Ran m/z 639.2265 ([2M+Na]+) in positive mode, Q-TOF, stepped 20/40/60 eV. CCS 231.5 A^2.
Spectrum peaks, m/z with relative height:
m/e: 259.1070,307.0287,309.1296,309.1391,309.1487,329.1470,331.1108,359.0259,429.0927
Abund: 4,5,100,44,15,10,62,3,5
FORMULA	C15H20N2O3S
